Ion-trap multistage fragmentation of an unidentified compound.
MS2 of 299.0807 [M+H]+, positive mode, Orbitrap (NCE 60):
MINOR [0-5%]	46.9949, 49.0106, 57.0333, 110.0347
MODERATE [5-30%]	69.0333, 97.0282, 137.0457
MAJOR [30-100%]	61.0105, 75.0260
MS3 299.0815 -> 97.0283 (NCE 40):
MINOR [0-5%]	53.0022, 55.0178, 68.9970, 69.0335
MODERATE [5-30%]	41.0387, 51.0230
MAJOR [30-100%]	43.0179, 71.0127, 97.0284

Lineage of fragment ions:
C11H15N4O4S+ -(C6H10N4O2S)-> C5H5O2+
Q: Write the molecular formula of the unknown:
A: C11H14N4O4S
Q: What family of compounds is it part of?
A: Nucleosides, nucleotides, and analogues > 5-deoxyribonucleosides > 5-deoxy-5-thionucleosides
Q: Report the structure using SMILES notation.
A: CSCC1OC(n2cnc3c(=O)nc[nH]c32)C(O)C1O
Q: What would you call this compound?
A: 5'-Methylthioinosine
